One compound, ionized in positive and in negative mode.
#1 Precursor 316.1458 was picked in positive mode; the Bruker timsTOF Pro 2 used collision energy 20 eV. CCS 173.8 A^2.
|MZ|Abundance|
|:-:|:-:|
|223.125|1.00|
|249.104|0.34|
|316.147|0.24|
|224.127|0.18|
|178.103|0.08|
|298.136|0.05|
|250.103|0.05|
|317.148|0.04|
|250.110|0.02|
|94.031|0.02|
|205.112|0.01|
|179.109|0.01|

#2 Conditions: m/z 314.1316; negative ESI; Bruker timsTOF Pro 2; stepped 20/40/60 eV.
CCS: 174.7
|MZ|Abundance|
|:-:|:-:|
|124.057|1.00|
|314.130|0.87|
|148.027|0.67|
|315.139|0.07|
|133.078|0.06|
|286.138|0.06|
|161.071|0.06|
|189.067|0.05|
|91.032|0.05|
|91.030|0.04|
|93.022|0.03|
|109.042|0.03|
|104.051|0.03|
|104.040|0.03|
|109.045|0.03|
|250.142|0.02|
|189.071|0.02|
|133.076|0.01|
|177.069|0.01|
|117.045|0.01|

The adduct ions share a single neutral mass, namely 315.1385 from 316.1458 as [M+H]+; 315.1389 from 314.1316 as [M-H]-.
formula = C17H18FN3O2
fragments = from the [M-H]- precursor, 286.138 C16H17FN3O-; 189.067 C10H9N2O2-; 161.071 C9H9N2O-; 148.027 C7H4N2O2-; 124.057 C7H7FN-
smiles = Fc1ccc(C)cc1N1CCCC(NC(=O)c2ccc[nH]2)C1=O
